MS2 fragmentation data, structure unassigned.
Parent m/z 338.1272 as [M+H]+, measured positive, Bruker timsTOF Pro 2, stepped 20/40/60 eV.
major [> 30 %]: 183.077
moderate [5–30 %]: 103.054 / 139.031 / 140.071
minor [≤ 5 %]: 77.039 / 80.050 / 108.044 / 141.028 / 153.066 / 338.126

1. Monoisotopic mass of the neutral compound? 337.1193
2. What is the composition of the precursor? C16H21ClN3O3+
3. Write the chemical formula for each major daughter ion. 183.077 C8H11N2O3+, 139.031 C8H8Cl+, 103.054 C8H7+
4. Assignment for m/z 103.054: C8H7+
5. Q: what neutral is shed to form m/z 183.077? C8H10ClN
6. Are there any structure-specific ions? 77.039 = phenyl
7. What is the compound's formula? C16H20ClN3O3
8. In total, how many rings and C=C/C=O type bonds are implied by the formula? 8
9. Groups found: methoxy; secondary amine; benzene ring; pyrimidine; aryl chloride
10. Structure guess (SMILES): COCCn1cc(CNC(C)c2ccccc2Cl)c(=O)[nH]c1=O
11. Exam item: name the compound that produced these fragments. 5-({[1-(2-chlorophenyl)ethyl]amino}methyl)-1-(2-methoxyethyl)-1,2,3,4-tetrahydropyrimidine-2,4-dione
